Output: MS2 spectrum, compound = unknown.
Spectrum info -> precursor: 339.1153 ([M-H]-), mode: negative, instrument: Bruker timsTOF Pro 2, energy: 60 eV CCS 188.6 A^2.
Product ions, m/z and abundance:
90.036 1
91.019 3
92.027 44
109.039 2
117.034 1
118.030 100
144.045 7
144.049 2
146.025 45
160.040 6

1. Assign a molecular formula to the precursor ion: C19H16FN2O3-
2. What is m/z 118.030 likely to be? C7H4NO-
3. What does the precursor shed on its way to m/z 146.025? C11H12FNO
4. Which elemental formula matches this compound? C19H17FN2O3
5. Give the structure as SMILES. Cc1noc(C)c1NC(=O)c1cccc(OCc2ccc(F)cc2)c1
